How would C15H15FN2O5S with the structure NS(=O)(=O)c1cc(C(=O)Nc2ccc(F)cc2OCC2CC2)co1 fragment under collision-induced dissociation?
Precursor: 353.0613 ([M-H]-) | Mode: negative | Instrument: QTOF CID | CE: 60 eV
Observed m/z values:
| m/z | rel. int. |
|---|---|
| 79.9814 | 4 |
| 105.0217 | 7 |
| 125.0281 | 65 |
| 125.0322 | 10 |
| 133.0345 | 6 |
| 136.0225 | 5 |
| 152.0150 | 100 |
| 162.0332 | 4 |
CCS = 186.8
